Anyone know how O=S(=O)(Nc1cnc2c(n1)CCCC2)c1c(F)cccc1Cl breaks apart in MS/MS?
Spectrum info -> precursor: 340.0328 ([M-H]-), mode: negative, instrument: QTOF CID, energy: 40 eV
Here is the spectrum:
strong (>30%): 320.028 [C14H11ClN3O2S-] 256.065 220.089 188.015 164.014
medium (5-30%): 293.016 [C13H10ClN2O2S-] 267.000 254.049 229.054 228.033 227.976 218.072 203.038 201.022 193.078 192.058 187.958 [C6H3ClNO2S-] 175.007 151.007 144.986
CCS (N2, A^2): 171.2
